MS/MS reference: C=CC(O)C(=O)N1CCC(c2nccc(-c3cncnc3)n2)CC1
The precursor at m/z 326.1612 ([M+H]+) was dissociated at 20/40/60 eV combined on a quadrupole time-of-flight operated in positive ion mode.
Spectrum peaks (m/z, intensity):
               m/z Relative intensity         annotation
========================================================
           122.097                 10            C8H12N+
           159.073                 17
           169.065                 11
           185.082                  8           C10H9N4+
           196.076                 18
           197.082                 23           C11H9N4+
           209.083                 20           C12H9N4+
           210.089                 13
           211.097                 15          C12H11N4+
           223.098                 12          C13H11N4+
           225.114                 39          C13H13N4+
           240.125                 21          C13H14N5+
           242.140                 10          C13H16N5+
           280.156                 61          C16H18N5+
           308.151                100         C17H18N5O+
           326.162                 40        C17H20N5O2+
CCS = 179.2
